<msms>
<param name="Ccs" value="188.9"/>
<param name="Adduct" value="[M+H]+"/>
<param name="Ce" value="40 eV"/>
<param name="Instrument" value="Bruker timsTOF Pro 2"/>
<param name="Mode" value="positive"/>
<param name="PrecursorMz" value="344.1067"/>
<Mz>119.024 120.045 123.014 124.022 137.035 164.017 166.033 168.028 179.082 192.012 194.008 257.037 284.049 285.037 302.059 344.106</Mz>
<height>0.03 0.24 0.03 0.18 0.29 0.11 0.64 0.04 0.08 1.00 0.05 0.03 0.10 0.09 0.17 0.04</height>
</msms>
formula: C17H17N3O3S
smiles: CCCn1cc(NC(=O)c2csc(-c3ccc(C)o3)n2)ccc1=O
